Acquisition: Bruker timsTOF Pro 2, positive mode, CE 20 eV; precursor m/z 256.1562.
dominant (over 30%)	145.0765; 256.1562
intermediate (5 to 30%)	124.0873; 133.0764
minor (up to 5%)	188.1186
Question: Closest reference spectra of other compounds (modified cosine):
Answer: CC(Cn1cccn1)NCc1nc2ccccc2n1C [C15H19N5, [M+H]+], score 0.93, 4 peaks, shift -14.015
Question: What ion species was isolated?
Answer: [M+H]+
Question: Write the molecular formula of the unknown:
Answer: C14H17N5
Question: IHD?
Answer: 9
Question: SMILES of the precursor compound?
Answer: c12ccccc1n(C)c(CNCCn1cccn1)n2
